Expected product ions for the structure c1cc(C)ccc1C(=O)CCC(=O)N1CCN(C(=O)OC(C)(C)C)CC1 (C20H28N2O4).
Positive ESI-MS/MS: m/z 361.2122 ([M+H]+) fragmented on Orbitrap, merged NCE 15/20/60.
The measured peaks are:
[87.0915,0.02] (C4H11N2+);[119.0488,0.45] (C8H7O+);[119.0852,0.02] (C9H11+);[129.0696,0.09] (C10H9+);[147.0802,0.24] (C10H11O+);[175.0754,1.00] (C11H11O2+);[261.1598,0.03] (C15H21N2O2+);[305.1496,0.30] (C16H21N2O4+)
